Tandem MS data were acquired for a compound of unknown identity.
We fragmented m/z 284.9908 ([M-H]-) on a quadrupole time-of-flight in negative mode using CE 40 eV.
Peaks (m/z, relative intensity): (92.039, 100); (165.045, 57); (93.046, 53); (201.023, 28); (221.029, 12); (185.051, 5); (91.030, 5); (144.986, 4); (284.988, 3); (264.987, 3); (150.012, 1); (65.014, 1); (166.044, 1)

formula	C11H8ClFN2O2S
smiles	Clc1cccc(S(=O)(=O)Nc2ccncc2)c1F
